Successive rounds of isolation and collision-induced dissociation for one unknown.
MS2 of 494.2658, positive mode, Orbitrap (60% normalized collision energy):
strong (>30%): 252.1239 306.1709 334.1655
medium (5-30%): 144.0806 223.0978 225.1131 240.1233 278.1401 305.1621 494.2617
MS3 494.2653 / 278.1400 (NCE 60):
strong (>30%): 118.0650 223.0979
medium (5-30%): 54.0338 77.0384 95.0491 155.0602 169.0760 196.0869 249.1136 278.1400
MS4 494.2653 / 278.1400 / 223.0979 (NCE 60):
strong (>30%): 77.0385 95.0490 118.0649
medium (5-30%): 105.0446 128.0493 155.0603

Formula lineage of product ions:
C29H32N7O+, minus C13H16N2O gives C16H16N5+, minus C3H5N gives C13H11N4+
Q: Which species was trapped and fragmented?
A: [M+H]+
Q: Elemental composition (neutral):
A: C29H31N7O
Q: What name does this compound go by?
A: 1-{3,4-DIMETHYL-2-PHENYL-2H-PYRAZOLO[3,4-D]PYRIDAZIN-7-YL}-N-[2-(1H-INDOL-3-YL)ETHYL]PIPERIDINE-4-CARBOXAMIDE
Q: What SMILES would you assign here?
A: Cc1nnc(N2CCC(C(=O)NCCc3c[nH]c4ccccc34)CC2)c2nn(-c3ccccc3)c(C)c12
